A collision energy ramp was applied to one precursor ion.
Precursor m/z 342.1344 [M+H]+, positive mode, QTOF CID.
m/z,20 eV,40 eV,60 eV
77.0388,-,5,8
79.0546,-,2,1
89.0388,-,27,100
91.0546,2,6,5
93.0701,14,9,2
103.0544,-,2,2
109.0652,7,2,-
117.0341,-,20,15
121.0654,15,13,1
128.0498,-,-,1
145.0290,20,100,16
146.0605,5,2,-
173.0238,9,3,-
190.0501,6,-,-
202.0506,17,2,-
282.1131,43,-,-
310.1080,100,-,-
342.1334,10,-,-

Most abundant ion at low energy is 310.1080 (C18H16NO4+); at high energy it is 89.0388 (C7H5+).
fragments	310.1080 C18H16NO4+; 282.1131 C17H16NO3+; 202.0506 C11H8NO3+; 145.0290 C9H5O2+; 121.0654 C8H9O+; 117.0341 C8H5O+; 93.0701 C7H9+; 89.0388 C7H5+
formula	C19H19NO5
smiles	COC(=O)C1CC12CCN(C(=O)c1cc3ccccc3c(=O)o1)CC2
